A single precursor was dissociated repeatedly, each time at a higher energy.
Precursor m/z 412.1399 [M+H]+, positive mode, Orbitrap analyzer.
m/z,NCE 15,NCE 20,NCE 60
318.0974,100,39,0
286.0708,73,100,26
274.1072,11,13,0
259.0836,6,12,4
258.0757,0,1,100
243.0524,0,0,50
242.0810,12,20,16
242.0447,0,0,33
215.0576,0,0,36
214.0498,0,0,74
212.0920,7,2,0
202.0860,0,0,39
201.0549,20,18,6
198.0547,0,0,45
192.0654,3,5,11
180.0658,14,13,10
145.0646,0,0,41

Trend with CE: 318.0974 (C16H16NO6+) dominant early, 258.0757 (C14H12NO4+) dominant late.
Formula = C22H21NO7
Smiles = COC(=O)c1cc(OC)c(OC)cc1NC(=O)c1ccoc1COc1ccccc1
